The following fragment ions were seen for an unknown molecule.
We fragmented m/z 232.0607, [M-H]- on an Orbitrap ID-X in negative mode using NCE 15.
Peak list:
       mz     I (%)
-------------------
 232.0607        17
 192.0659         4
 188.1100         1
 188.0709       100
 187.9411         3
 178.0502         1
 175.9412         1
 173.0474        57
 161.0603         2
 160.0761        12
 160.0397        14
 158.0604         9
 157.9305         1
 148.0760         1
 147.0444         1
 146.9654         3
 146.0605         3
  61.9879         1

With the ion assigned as [M-H]-, the free molecule has mass 232.0607 + 1.0073 = 233.0680.
Q: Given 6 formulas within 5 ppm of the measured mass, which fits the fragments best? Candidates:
C7H12ClN5O2 +0.1 ppm, 0%
C6H12N5O3P +0.9 ppm, 40%
C7H11F4NO3 +2.0 ppm, 0%
C10H13F2NOS -2.6 ppm, 10%
C12H11NO4 -3.6 ppm, 96%
Formula C12H11NO4 matches the most product ion signal (-3.6 ppm, 8 rings plus double bonds).
Annotated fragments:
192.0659 C10H10NO3-, loss of C2O
188.0709 C11H10NO2-, loss of carbon dioxide (CO2)
173.0474 C10H7NO2-, loss of C2H3O2
160.0761 C10H10NO-, loss of C2O3
160.0397 C9H6NO2-, loss of C3H4O2
158.0604 C10H8NO-, loss of C2H2O3
The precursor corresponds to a C12H11NO4 species with structure C1(=O)c2ccc(C)cc2C(=O)N1C(C)C(=O)O.
